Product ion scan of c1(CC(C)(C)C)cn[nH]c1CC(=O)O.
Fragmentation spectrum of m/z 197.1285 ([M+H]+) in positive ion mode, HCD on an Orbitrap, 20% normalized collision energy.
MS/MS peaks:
151.1231 (100, C9H15N2+), 95.0604 (99, C5H7N2+), 197.1286 (34, C10H17N2O2+), 109.0761 (17), 169.1338 (12, C9H17N2O+)
